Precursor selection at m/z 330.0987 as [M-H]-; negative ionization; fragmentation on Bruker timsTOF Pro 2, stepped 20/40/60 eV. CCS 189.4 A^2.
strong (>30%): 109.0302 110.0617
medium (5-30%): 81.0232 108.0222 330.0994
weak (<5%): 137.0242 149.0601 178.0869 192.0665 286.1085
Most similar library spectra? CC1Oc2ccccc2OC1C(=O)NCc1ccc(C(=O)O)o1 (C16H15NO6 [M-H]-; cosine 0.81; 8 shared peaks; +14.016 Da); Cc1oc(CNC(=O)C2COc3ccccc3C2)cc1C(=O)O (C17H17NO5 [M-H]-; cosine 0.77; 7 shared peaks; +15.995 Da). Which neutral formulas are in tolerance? C17H17NO6 (+1.2 ppm), C15H22FNO2S2 (-4.9 ppm), C14H21NO6S (-9.0 ppm); 62 CHNOPSFCl formulas within 10 ppm. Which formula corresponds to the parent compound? C17H17NO6. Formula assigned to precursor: C17H16NO6-. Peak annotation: 178.0869 C10H12NO2-, 110.0617 C6H8NO-, 109.0302 C6H5O2-, 108.0222 C6H4O2-, 81.0232 C4H3NO-. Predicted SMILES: Cc1oc(CNC(=O)C2Oc3ccccc3OC2C)cc1C(=O)O.
